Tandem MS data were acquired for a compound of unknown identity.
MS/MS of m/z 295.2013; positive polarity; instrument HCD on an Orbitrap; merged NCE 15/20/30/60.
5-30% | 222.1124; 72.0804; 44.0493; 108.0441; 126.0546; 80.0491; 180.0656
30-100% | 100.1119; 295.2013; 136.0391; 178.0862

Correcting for [M+H]+, the parent compound comes out at 295.2013 - 1.0073 = 294.1940 Da.
Candidate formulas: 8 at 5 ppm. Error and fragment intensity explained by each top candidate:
C14H28F2N2S -0.3 ppm, 55%
C16H26N2O3 -1.1 ppm, 100%
C11H27ClN6O +1.8 ppm, 60%
C9H26N8OS -3.4 ppm, 70%
C9H23FN8O2 +4.2 ppm, 60%
Evidence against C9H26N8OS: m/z 136.0391 is matched only by C7H6NO2+ from C16H26N2O3.
Final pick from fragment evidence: C16H26N2O3, at -1.1 ppm, RDBE 5.
The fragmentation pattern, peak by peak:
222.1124 C12H16NO3+, loss of diethylamine (C4H11N)
178.0862 C10H12NO2+, loss of C6H15NO
136.0391 C7H6NO2+, loss of C9H21NO
126.0546 C6H8NO2+, loss of C10H19NO
108.0441 C6H6NO+, loss of C10H21NO2
100.1119 C6H14N+, loss of C10H13NO3
80.0491 C5H6N+, loss of C11H21NO3
72.0804 C4H10N+, loss of C12H17NO3
44.0493 C2H6N+, loss of C14H21NO3
Putative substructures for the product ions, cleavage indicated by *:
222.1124 *CCOC(=O)c1ccc(OCCC)c(N)c1
178.0862 *C(=O)c1ccc(OCCC)c(N)c1
108.0441 *Oc1ccc(*)cc1N
100.1119 *CCN(CC)CC
Compound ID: proparacaine; molecular formula C16H26N2O3; SMILES CCCOc1ccc(C(=O)OCCN(CC)CC)cc1N
Chemical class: Benzenoids > Benzene and substituted derivatives > Benzoic acids and derivatives
